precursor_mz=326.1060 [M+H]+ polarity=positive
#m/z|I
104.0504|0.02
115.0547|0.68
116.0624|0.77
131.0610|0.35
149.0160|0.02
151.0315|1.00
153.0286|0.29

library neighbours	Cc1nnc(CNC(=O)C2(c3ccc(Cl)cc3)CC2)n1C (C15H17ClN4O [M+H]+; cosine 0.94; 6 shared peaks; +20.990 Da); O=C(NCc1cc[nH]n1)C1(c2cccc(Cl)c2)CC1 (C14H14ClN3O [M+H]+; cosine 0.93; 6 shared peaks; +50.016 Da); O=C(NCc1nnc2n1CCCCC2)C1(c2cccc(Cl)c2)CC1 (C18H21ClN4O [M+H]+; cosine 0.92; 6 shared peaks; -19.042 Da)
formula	C18H16ClN3O
precursor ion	C18H17ClN3O+
smiles	O=C(NCc1nc2ccccc2[nH]1)C1(c2ccc(Cl)cc2)CC1
instrument	Bruker timsTOF Pro 2
collision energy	40 eV
ccs	182.9
